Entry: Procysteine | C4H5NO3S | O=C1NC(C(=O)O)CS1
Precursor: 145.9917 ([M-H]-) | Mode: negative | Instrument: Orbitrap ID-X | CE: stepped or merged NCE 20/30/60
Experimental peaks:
MEDIUM [5 to 30%]: 41.998, 58.996, 102.002, 145.991. LARGE [over 30%]: 102.985.
